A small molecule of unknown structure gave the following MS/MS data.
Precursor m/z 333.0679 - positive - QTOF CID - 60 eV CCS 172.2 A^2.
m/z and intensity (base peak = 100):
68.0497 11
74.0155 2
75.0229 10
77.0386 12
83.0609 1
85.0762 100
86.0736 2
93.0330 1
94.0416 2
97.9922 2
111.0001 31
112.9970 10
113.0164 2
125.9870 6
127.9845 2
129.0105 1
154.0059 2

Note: [M+H]+ assumed; M = 333.0679 - 1.0073 = 332.0606 Da.
formula_candidates=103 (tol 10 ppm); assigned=C13H17ClN2O4S; error=+2.6 ppm; rdbe=6
MS2 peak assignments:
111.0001 C6H4Cl+, loss of C7H14N2O4S
85.0762 C4H9N2+, loss of C9H9ClO4S
77.0386 C6H5+, loss of C7H13ClN2O4S; phenyl
75.0229 C6H3+, loss of C7H15ClN2O4S
68.0497 C4H6N+, loss of C9H12ClNO4S
Verdict: C1CN(S(=O)(=O)c2cc(Cl)ccc2OC)CCN1C(C)=O (formula C13H17ClN2O4S).
